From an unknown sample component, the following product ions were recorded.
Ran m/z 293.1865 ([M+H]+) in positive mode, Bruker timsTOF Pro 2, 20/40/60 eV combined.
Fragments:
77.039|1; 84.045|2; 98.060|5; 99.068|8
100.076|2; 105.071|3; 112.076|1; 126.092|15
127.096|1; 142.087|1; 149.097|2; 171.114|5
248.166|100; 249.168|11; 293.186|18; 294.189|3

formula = C16H24N2O3
groups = amide, tertiary amine, benzene ring, morpholine
smiles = Cc1ccc(C)c(OCCN2CCOC(C)C2C(N)=O)c1
